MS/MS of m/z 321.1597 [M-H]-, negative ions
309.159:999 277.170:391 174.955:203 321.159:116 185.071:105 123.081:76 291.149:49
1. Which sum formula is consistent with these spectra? C20H22N2O2
2. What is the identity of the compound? Apovincaminic acid
3. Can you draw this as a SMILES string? CCC12C=C(C(=O)O)n3c4c(c5ccccc53)CCN(CCC1)C42
4. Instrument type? Orbitrap ID-X
5. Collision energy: NCE 20
